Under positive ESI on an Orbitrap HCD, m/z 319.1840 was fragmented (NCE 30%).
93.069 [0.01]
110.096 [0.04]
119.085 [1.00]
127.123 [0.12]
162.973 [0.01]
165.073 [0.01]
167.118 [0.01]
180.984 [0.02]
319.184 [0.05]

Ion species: [M+H]+. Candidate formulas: C18H26N2OS (+0.4 ppm), C16H28FO3P (+2.2 ppm), C15H24F2N2O3 (+3.8 ppm), C16H31O2PS (-4.8 ppm); 12 CHNOPSFCl formulas within 5 ppm. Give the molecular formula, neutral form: C18H26N2OS. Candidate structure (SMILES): Cc1cc(C)cc(CSCC(=O)NN=C2CCCCCC2)c1. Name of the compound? N'-cycloheptylidene-2-[(3,5-dimethylbenzyl)sulfanyl]acetohydrazide.
